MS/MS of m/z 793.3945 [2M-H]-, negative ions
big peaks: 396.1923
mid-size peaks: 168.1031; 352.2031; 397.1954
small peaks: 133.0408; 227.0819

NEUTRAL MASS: 397.2002
FORMULA: C22H27N3O4
FRAGMENTS: 396.1923 C22H26N3O4-; 352.2031 C21H26N3O2-; 168.1031 C9H14NO2-
GROUPS: carboxylic acid; amide; benzene ring; piperidine; pyrrolidine
SMILES: N1(C(=O)C2CCN(c3nc4ccccc4o3)CC2)C(C(=O)O)CC2CCCCC21
INSTRUMENT: Bruker timsTOF Pro 2
COLLISION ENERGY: 20/40/60 eV combined
CCS: 286.8
